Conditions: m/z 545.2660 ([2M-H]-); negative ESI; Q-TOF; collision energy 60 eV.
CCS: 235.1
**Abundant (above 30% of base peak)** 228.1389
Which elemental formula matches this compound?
C16H19NO3
What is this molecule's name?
2-[4-(cyclohept-4-ene-1-amido)phenyl]acetic acid
Output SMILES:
O=C(Nc1ccc(CC(=O)O)cc1)C1CCC=CCC1
